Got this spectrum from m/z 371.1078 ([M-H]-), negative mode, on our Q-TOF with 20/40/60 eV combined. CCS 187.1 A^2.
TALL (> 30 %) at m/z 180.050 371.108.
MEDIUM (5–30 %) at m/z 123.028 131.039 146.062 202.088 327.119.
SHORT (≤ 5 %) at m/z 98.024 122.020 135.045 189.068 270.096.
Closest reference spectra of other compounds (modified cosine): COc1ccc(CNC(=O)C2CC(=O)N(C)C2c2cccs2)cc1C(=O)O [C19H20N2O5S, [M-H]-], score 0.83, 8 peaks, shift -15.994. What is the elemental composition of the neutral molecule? C19H20N2O4S. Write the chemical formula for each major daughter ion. 327.119 C18H19N2O2S-, 180.050 C9H10NOS-, 146.062 C9H8NO-. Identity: 4-(2-{[1-methyl-5-oxo-2-(thiophen-2-yl)pyrrolidin-3-yl]formamido}ethyl)benzoic acid. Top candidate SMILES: CN1C(=O)CC(C(=O)NCCc2ccc(C(=O)O)cc2)C1c1cccs1.
